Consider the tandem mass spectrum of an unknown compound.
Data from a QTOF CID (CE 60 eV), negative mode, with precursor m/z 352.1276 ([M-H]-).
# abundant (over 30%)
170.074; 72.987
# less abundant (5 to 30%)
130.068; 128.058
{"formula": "C15H23N5OS2", "smiles": "CCC(CC)c1nnc(NC(=O)N(CC)CCc2nccs2)s1"}
